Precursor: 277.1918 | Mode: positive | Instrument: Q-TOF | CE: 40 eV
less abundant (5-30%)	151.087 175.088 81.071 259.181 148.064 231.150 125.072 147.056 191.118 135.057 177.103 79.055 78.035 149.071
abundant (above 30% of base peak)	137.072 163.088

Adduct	[M+H]+
Fragments	163.088 C9H11N2O+; 151.087 C8H11N2O+; 137.072 C7H9N2O+
Formula	C16H24N2O2
Rdbe	6
Groups	alcohol, methoxy, aniline nitrogen, pyridine, piperidine
Smiles	COc1cccnc1N1CCC(O)C(C2CCCC2)C1
